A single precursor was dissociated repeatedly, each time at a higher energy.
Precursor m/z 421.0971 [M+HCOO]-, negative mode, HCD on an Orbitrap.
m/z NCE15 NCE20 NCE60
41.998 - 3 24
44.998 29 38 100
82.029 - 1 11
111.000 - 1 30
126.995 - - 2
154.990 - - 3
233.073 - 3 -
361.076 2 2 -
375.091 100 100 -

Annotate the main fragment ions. 375.091 C19H17ClFN2O3-, 82.029 C4H4NO-, 41.998 CNO-. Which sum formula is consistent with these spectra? C19H18ClFN2O3. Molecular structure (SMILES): COc1ccc(Cl)cc1C(=O)NCC1CC(=O)N(c2ccc(F)cc2)C1.
